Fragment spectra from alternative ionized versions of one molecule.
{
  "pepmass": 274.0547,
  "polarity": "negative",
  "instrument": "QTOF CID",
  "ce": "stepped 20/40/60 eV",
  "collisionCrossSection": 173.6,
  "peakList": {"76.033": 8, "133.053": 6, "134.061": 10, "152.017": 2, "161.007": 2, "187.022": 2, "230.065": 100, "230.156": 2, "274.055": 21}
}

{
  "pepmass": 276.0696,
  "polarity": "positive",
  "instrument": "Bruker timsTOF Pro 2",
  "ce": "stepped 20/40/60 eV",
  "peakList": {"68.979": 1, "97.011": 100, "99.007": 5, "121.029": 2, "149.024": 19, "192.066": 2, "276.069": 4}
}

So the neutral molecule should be 275.0620 from 274.0547 as [M-H]-; 275.0623 from 276.0696 as [M+H]+.
Q: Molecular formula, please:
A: C14H13NO3S
Q: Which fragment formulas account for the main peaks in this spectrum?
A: from the [M+H]+ precursor, 149.024 C8H5O3+; 97.011 C5H5S+
Q: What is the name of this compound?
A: 4-{methyl[(thiophen-3-yl)methyl]carbamoyl}benzoic acid
Q: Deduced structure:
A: CN(Cc1ccsc1)C(=O)c1ccc(C(=O)O)cc1
